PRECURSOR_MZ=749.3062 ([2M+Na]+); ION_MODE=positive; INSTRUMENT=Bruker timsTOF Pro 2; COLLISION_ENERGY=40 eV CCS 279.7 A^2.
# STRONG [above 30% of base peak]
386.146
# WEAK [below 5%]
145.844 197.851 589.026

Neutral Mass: 363.1583
Formula: C21H21N3O3
